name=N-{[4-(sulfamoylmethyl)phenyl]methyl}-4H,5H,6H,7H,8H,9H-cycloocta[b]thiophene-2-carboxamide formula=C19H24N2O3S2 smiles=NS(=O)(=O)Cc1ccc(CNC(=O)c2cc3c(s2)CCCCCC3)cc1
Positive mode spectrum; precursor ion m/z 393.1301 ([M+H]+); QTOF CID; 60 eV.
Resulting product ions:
strong (>30%): 104.0622 [C8H8+] 193.0684 [C11H13OS+]
medium (5-30%): 78.0463 [C6H6+] 91.0545 [C7H7+] 97.0108 [C5H5S+] 103.0543 [C8H7+] 125.0059 [C6H5OS+] 195.0652
weak (<5%): 77.0387 [C6H5+] 119.0492 [C8H7O+] 123.0263 [C7H7S+] 131.0857
Ion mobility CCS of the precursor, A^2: 201.6
